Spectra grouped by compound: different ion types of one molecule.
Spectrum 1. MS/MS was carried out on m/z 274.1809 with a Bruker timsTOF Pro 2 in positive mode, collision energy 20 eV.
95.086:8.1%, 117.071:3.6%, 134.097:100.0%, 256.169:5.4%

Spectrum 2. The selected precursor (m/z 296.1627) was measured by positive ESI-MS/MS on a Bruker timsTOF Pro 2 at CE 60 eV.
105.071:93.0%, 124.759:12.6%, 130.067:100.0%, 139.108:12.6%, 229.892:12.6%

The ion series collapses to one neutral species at 273.1736 from 274.1809 as [M+H]+, 273.1735 from 296.1627 as [M+Na]+.
Formula	C17H23NO2
Fragments	from the [M+H]+ precursor, 256.169 C17H22NO+, 134.097 C9H12N+, 117.071 C9H9+, 95.086 C7H11+
Smiles	c1cccc(C2(NC(=O)CC3(O)CCCCC3)CC2)c1
